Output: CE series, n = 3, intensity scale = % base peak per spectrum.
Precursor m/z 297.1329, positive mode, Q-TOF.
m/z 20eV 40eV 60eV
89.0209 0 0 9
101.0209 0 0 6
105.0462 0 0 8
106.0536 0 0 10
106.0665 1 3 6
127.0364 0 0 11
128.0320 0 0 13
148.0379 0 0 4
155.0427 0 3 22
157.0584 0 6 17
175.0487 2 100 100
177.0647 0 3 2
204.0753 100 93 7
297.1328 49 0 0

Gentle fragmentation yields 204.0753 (C8H9F3N3+) as the main ion, while stronger fragmentation makes 175.0487 (C7H6F3N2+) the main ion.
adduct	[M+H]+
fragments	204.0753 C8H9F3N3+; 175.0487 C7H6F3N2+; 157.0584 C7H7F2N2+; 155.0427 C7H5F2N2+; 128.0320 C6H4F2N+
formula	C14H15F3N4
name	2-{2-[3-(trifluoromethyl)-1H,4H,5H,6H,7H-pyrazolo[4,3-c]pyridin-5-yl]ethyl}pyridine
smiles	FC(F)(F)c1n[nH]c2c1CN(CCc1ccccn1)CC2
